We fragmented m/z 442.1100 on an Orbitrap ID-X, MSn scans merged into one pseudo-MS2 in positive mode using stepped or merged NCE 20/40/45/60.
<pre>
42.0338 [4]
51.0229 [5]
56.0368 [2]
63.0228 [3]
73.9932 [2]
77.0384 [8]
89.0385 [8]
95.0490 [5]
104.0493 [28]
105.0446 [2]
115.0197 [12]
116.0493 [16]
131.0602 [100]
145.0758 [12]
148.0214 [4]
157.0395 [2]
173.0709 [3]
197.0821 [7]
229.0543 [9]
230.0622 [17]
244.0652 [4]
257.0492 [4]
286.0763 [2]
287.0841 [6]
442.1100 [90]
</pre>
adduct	[M+H]+
neutral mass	441.1026
candidate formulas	C21H20ClN5O2S (+0.2 ppm), C27H12FN5O (+0.3 ppm), C17H26F2NO4PS2 (+4.1 ppm), C13H24ClF4N5OS2 (-4.5 ppm); 133 CHNOPSFCl formulas within 5 ppm
formula	C21H20ClN5O2S
fragments	229.0543 C11H9N4S+; 116.0493 C8H6N+; 104.0493 C7H6N+
smiles	Cc1cc(C)c(OCC(=O)NCc2ccc(-c3nn4c(C)nnc4s3)cc2)c(Cl)c1
